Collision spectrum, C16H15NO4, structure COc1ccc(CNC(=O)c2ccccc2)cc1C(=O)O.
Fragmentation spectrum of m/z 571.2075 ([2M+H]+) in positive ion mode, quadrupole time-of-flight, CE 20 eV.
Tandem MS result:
mz:153.0549, y:4.8, assignment:C8H9O3+ | mz:165.0567, y:8.0 | mz:268.0970, y:41.3, assignment:C16H14NO3+ | mz:286.1084, y:100.0, assignment:C16H16NO4+
CCS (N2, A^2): 222.8
